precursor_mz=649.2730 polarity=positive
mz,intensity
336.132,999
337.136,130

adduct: [2M+Na]+
formula: C17H19N3O3
fragments: 336.132 C17H19N3NaO3+
instrument: Bruker timsTOF Pro 2
collision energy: 40 eV
ccs: 244.4
